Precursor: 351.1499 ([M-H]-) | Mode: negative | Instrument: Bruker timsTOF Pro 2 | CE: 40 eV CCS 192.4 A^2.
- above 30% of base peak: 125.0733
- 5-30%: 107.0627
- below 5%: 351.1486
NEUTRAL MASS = 352.1569
CANDIDATE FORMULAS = C16H24N4O3S (+0.8 ppm), C14H26FN2O5P (+2.4 ppm), C13H25FN4O4S (-2.5 ppm), C18H25ClF4 (-2.6 ppm), C21H21FN2O2 (-4.3 ppm); 57 CHNOPSFCl formulas within 10 ppm
FORMULA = C16H24N4O3S
GROUPS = methoxy, urea, carbamate, thiazole
SMILES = COC(=O)N1CCCN(C(=O)Nc2nc3c(s2)CCCCC3)CC1
